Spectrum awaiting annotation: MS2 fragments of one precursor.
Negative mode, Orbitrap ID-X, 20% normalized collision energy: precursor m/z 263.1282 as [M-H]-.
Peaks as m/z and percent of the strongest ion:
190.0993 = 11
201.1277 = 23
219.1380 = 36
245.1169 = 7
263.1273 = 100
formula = C15H20O4
np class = Terpenoids; Sesquiterpenoids; Eudesmane sesquiterpenoids
smiles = C=C1C(=O)OC2C1C(O)CC1(C)C(O)CC=C(C)C21
